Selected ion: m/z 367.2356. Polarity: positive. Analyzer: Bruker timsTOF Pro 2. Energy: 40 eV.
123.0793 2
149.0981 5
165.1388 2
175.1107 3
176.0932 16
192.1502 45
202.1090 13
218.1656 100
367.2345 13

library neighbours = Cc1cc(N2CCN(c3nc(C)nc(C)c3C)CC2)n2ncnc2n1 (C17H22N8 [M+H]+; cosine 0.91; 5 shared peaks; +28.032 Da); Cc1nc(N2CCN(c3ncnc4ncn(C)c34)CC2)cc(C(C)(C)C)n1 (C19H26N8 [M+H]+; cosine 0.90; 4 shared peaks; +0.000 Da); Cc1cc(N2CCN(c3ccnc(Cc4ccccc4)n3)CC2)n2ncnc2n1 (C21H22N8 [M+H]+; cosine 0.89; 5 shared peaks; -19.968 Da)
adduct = [M+H]+
neutral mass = 366.2280
formula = C19H26N8
precursor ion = C19H27N8+
fragments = 218.1656 C13H20N3+; 202.1090 C10H12N5+; 192.1502 C11H18N3+; 176.0932 C8H10N5+; 175.1107 C10H13N3+
smiles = CCCCc1nc(C)cc(N2CCN(c3cc(C)nc4ncnn34)CC2)n1
